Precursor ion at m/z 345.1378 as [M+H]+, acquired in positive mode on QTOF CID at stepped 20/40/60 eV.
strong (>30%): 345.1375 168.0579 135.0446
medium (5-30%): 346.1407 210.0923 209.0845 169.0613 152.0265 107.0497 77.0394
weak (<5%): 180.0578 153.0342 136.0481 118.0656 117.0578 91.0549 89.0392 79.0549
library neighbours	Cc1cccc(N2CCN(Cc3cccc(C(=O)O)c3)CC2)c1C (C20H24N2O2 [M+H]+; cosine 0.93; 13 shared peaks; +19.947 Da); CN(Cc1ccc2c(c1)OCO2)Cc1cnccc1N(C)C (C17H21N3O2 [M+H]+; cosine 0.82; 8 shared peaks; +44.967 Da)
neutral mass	344.1292
formula	C19H21ClN2O2
rdbe	10
smiles	Cc1ccc(Cl)cc1N1CCN(Cc2cccc(C(=O)O)c2)CC1
